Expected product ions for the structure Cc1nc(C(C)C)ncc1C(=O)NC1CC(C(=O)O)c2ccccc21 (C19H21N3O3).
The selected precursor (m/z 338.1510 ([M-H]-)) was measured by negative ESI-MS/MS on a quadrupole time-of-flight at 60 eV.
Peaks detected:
93.0459 <6>
106.0540 <3>
107.0616 <6>
115.0550 <14>
119.0603 <5>
120.0690 <2>
133.0764 <10>
135.0927 <100>
CCS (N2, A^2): 187.7
